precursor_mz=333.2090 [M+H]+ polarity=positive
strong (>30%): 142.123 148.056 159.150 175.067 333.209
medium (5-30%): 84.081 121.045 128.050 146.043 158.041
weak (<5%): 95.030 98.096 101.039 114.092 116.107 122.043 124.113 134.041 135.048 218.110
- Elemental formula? C18H25FN4O
- For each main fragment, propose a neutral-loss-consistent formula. 175.067 C10H8FN2+; 159.150 C8H19N2O+; 158.041 C10H5FN+; 142.123 C8H16NO+; 128.050 C9H6N+; 116.107 C6H14NO+; 95.030 C6H4F+; 84.081 C5H10N+
- Molecular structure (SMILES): CC1CN(CCNCc2c[nH]nc2-c2ccc(F)cc2)CC(C)O1
- MS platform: Bruker timsTOF Pro 2
- CE: stepped 20/40/60 eV
- Collision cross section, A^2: 170.9
